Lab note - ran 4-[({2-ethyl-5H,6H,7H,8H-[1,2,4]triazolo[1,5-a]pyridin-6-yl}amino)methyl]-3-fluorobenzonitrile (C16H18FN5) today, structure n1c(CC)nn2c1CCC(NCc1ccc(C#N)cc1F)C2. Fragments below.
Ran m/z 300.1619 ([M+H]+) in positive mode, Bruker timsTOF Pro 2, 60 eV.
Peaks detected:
**> 30 %** 134.040
**5–30 %** 107.030, 124.087, 150.102
**≤ 5 %** 78.034, 109.064, 111.079, 135.079
CCS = 174.2
